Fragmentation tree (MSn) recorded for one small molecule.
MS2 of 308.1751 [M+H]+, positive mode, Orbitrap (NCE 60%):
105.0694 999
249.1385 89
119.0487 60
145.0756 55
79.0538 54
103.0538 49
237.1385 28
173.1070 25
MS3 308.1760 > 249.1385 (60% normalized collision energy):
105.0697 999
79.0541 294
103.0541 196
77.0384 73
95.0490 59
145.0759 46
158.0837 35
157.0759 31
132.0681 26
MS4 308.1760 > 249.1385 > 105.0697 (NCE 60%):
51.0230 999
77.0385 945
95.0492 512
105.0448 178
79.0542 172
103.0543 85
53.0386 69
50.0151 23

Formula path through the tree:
C19H22N3O+ -(C2H5NO)-> C17H17N2+ -(C9H8N2)-> C8H9+
{"formula": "C19H21N3O", "smiles": "CC(=O)NCCc1nc2ccccc2n1CCc1ccccc1"}
